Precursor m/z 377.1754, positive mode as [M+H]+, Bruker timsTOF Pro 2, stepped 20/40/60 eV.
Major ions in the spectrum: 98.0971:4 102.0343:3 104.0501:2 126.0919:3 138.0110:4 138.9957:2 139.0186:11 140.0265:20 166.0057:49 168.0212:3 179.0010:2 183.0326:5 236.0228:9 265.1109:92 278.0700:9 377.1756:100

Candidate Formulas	C14H31ClFN2O4P (-3.4 ppm), C19H25ClN4O2 (+4.0 ppm), C18H33O2PS2 (+5.8 ppm), C13H30ClFN4O3S (-8.0 ppm), C12H30ClFN6S2 (+9.4 ppm); 94 CHNOPSFCl formulas within 10 ppm
Formula	C19H25ClN4O2
Fragments	278.0700 C13H13ClN3O2+; 265.1109 C14H18ClN2O+; 236.0228 C10H7ClN3O2+; 166.0057 C8H5ClNO+; 140.0265 C7H7ClN+
Groups	amide, aniline nitrogen, benzene ring, piperidine, aryl chloride
Smiles	Clc1cc(NCc2nc(C(C)C)no2)ccc1C(=O)N1CCCCC1C
